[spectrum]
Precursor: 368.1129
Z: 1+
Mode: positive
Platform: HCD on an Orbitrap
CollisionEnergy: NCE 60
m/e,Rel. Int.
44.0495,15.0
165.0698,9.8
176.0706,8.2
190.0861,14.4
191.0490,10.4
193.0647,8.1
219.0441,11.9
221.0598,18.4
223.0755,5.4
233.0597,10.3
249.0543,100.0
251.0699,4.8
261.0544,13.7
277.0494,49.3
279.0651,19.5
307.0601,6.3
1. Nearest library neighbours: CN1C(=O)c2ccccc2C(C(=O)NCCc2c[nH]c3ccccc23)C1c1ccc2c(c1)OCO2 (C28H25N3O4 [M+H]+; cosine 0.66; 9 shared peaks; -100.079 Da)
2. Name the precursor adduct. [M+H]+
3. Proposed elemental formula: C20H17NO6
4. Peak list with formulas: 279.0651 C17H11O4+, 277.0494 C17H9O4+, 249.0543 C16H9O3+
5. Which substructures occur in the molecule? lactone, tertiary amine, benzene ring
6. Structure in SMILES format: O1COc2c1ccc1c2C(=O)OC1C1c2cc3c(cc2CCN1C)OCO3
7. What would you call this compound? bicuculline
8. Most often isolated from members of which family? Papaveraceae
